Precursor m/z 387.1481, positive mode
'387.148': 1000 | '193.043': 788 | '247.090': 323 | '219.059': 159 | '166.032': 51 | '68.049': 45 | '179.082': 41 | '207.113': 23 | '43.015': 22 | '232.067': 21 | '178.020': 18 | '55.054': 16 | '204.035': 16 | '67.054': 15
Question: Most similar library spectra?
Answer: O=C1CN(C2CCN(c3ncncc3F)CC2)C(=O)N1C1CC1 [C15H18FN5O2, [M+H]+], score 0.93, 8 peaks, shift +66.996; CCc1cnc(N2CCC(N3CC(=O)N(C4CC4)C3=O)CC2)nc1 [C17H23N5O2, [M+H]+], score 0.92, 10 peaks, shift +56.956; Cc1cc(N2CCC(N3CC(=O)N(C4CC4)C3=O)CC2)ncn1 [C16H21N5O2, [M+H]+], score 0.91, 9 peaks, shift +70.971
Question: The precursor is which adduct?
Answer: [M+H]+
Question: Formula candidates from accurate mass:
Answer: C17H24FN2O5P (+0.4 ppm), C16H26ClF3N2OS (+0.5 ppm), C19H22N4O3S (-1.1 ppm), C17H27ClF3O2P (+4.9 ppm); 58 CHNOPSFCl formulas within 5 ppm
Question: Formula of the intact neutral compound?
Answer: C19H22N4O3S
Question: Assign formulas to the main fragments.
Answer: 247.090 C13H15N2OS+; 219.059 C11H11N2OS+; 193.043 C9H9N2OS+
Question: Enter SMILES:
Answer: C1CN(c2nc3cc(OC)ccc3s2)CCC1N1CC(=O)N(C2CC2)C1=O
Question: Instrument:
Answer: Orbitrap ID-X
Question: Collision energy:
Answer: stepped or merged NCE 20/45/60
